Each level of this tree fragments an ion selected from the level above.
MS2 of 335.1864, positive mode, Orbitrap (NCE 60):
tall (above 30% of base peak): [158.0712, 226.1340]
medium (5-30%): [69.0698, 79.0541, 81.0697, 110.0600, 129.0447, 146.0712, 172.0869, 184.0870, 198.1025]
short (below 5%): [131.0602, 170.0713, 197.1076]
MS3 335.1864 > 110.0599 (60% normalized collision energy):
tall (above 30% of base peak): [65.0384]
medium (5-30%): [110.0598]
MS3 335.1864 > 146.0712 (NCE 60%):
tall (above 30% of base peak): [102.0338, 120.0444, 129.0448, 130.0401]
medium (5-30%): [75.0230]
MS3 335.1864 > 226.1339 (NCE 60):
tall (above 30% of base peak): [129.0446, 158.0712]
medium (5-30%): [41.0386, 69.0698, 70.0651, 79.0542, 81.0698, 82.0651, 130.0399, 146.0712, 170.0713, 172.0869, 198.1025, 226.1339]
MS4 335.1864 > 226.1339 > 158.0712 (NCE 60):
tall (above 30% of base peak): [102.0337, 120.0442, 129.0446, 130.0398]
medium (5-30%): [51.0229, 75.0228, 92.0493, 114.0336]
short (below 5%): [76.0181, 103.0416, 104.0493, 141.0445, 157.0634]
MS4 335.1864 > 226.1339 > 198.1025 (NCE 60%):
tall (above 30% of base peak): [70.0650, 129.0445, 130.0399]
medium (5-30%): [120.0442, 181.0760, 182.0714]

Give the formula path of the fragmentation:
C20H23N4O+ -(C14H15N3)-> C6H8NO+
C20H23N4O+ -(C12H15NO)-> C8H8N3+
C20H23N4O+ -(C6H7NO)-> C14H16N3+ -(C5H8)-> C9H8N3+
C20H23N4O+ -(C6H7NO)-> C14H16N3+ -(C2H4)-> C12H12N3+
Question: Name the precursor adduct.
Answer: [M+H]+
Question: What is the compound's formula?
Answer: C20H22N4O
Question: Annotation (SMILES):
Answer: Cc1cccnc1OCC1CCN(c2ncnc3ccccc23)CC1
Question: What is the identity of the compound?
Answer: 4-(4-{[(3-methylpyridin-2-yl)oxy]methyl}piperidin-1-yl)quinazoline
